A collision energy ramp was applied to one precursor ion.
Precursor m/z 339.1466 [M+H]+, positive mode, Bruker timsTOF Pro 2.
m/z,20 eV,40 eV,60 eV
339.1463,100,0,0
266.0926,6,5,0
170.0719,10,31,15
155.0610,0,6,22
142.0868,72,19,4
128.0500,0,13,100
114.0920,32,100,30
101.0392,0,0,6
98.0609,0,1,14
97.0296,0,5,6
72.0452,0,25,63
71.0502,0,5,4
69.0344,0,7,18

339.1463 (C18H19N4O3+) is most intense at low collision energy but is overtaken by 128.0500 (C9H6N+) at high collision energy.
formula: C18H18N4O3
smiles: CN(C)C(=O)C1CCC(c2nc(-c3nccc4ccccc34)no2)O1
